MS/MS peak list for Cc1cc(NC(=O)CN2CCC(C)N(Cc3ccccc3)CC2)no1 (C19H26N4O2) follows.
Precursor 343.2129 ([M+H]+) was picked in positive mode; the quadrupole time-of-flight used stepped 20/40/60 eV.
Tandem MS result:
(84.0815, 0.032) C5H10N+; (91.0550, 0.581) C7H7+; (99.0562, 0.023) C4H7N2O+; (105.0706, 0.021) C8H9+;
(111.0560, 0.041) C5H7N2O+; (127.1237, 0.059) C7H15N2+; (134.0970, 0.074) C9H12N+; (160.1127, 0.028) C11H14N+;
(175.1236, 0.060) C11H15N2+; (182.0929, 0.031) C8H12N3O2+; (189.1032, 0.031) C11H13N2O+; (196.1088, 0.024) C9H14N3O2+;
(217.1706, 0.063) C14H21N2+; (301.1669, 0.054) C16H21N4O2+; (343.2140, 1.000) C19H27N4O2+
CCS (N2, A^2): 184.1
